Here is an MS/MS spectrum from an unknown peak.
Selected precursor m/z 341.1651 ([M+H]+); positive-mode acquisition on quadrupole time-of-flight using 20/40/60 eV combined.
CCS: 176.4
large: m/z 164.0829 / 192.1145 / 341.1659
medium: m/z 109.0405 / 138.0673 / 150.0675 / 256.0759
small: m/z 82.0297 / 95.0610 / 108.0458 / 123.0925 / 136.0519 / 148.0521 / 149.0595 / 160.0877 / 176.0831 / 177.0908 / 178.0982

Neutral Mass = 340.1569
Formula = C15H24N4O3S
Groups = methoxy; aniline nitrogen; sulfonamide; piperidine; pyrimidine
Smiles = COc1ccnc(N2CCCC(S(=O)(=O)NC3CCCC3)C2)n1
